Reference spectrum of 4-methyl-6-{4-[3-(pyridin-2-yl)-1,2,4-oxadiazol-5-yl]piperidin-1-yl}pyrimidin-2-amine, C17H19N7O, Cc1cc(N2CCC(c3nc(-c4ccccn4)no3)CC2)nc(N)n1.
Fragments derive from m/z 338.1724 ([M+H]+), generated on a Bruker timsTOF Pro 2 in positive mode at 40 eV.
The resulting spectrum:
108.0558:4 109.0638:4 120.0561:14 125.0827:4 137.0826:100 149.0825:3 150.0901:2 163.0982:24 174.1029:3 175.0990:4 189.1138:7 190.1219:16 191.1296:60 201.1138:4 218.1400:3 219.1245:25 234.1347:2 338.1730:5
Collision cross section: 173.2
